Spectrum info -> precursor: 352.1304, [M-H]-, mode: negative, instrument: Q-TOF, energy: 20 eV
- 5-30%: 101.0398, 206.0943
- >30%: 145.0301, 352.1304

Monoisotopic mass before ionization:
353.1376
Write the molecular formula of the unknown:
C19H19N3O4
Major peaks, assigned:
206.0943 C10H12N3O2-; 145.0301 C9H5O2-; 101.0398 C8H5-
What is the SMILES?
Cc1nn(C)cc1C1OCCC1NC(=O)c1cc2ccccc2c(=O)o1
